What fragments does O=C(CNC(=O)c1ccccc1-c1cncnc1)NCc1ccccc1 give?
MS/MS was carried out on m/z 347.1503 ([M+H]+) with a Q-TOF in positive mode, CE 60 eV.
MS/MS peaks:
dominant [30-100%] | 128.050; 183.056
intermediate [5-30%] | 77.039; 91.054; 101.039; 131.049; 156.045; 158.061
CCS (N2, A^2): 171.6
